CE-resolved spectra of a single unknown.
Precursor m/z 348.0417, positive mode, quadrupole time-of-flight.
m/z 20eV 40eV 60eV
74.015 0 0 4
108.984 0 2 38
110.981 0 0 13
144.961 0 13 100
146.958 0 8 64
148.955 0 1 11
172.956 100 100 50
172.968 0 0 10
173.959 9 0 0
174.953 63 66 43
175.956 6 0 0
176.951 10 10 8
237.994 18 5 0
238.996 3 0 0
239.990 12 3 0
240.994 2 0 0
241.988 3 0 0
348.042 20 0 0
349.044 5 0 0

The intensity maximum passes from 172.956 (C7H3Cl2O+) at low energy to 144.961 (C6H3Cl2+) at high energy.
The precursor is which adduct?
[M+H]+
Give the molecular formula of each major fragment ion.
237.994 C10H6Cl2N3+, 172.956 C7H3Cl2O+, 144.961 C6H3Cl2+, 108.984 C6H2Cl+
Formula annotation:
C15H11Cl2N5O
Connectivity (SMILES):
Cc1ccc(-n2nccc2NC(=O)c2ccc(Cl)cc2Cl)nn1
Identify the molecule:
2,4-dichloro-N-[1-(6-methylpyridazin-3-yl)-1H-pyrazol-5-yl]benzamide
